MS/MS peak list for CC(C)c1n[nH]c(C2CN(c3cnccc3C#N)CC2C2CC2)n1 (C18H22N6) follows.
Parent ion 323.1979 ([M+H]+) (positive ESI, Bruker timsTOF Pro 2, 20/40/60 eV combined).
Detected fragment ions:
112.085	8
132.057	10	C7H6N3+
138.104	6	C7H12N3+
146.070	7	C8H8N3+
192.150	19	C11H18N3+
323.198	100	C18H23N6+
Collision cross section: 186.9
